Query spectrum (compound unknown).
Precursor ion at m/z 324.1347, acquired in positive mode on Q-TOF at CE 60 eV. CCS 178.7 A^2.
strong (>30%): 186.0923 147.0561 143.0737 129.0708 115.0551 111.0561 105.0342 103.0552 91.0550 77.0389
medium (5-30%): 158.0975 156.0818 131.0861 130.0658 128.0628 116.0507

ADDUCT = [M+H]+
FORMULA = C18H17N3O3
GROUPS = amide, phenol, benzene ring, pyridine
SMILES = O=C(CCCc1ncc(-c2ccccc2)o1)Nc1cnccc1O
